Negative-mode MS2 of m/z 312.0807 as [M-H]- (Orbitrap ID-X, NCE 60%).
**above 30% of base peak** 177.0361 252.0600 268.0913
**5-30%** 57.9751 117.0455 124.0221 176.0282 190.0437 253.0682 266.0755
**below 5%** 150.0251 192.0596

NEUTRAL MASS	313.0885
NEUTRAL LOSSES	CO2 (carbon dioxide) to 268.0913; CH2O2 (formic acid (or H2O + CO)) to 266.0755
FORMULA	C16H15N3O2S
RDBE	11
GROUPS	carboxylic acid, aniline nitrogen, benzene ring, thiophene, pyrimidine
SMILES	c1(Nc2nc(C)nc3sc(C)c(C)c23)ccc(C(=O)O)cc1
